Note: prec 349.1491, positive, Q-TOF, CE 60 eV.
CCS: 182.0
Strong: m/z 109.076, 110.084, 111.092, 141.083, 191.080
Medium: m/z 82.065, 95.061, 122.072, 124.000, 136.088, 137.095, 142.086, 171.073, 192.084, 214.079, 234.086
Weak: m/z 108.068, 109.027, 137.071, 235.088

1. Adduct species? [M+H]+
2. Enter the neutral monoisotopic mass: 348.1409
3. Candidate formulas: C14H19F3N4O3 (+2.6 ppm), C16H20N4O5 (-4.4 ppm), C11H23F3N4O3S (-7.1 ppm); 70 CHNOPSFCl formulas within 10 ppm
4. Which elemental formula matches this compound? C14H19F3N4O3
5. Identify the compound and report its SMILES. Cc1nn(C)c(C)c1C(NC(=O)NC1CC(C(=O)O)C1)C(F)(F)F
